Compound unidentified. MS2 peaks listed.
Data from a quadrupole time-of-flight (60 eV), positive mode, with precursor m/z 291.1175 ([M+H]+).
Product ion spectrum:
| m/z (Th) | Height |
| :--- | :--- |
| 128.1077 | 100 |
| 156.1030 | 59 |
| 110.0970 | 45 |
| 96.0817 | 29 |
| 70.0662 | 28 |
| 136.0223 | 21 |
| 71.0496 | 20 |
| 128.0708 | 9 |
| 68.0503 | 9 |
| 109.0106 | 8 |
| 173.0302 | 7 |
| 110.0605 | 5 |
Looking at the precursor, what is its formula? C15H19N2O2S+. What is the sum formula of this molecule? C15H18N2O2S. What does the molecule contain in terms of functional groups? carboxylic acid; tertiary amine; benzene ring; pyrrolidine; thiazole. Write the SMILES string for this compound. CCC(C(=O)O)N1CCCC1c1nc2ccccc2s1.
